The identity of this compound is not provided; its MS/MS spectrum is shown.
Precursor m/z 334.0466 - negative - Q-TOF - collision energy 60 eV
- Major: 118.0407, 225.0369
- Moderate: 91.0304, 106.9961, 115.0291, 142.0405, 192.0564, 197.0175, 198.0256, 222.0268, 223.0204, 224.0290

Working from [M-H]-: M = 334.0466 + 1.0073 = 335.0539 Da.
10 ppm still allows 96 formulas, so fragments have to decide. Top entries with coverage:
C15H11F2N3O2S -0.4 ppm, 100%
C11H10N7O4P +2.1 ppm, 100%
C18H13N3S2 -3.6 ppm, 100%
Fragment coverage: C15H11F2N3O2S equals C18H13N3S2. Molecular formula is C15H11F2N3O2S (-0.4 ppm, RDBE 11).
Interpretation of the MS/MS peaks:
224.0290 C12H6N3S-, loss of C3H4F2O2
115.0291 C7H3N2-, loss of C8H7F2NO2S
91.0304 C5H3N2-, loss of C10H7F2NO2S
Which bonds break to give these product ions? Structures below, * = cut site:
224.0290 *c1ccc2nc(C=Cc3cnn(*)c3)sc2c1
91.0304 *C=Cc1cnn(*)c1
Record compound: 2-{2-[1-(2,2-difluoroethyl)-1H-pyrazol-4-yl]ethenyl}-1,3-benzothiazole-6-carboxylic acid [C15H11F2N3O2S] FC(F)Cn1cc(C=Cc2nc3ccc(C(=O)O)cc3s2)cn1
